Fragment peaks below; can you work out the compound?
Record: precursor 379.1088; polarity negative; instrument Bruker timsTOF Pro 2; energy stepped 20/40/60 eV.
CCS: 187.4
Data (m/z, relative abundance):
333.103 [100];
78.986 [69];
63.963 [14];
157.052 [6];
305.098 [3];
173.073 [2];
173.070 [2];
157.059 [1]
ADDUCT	[M+HCOO]-
NEUTRAL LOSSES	CH2O2 (formic acid from the adduct) to 333.103
FORMULA	C15H18N4O3S
SMILES	c1ccccc1-c1cn(CC(=O)N2CCC(S(C)(=O)=O)C2)nn1
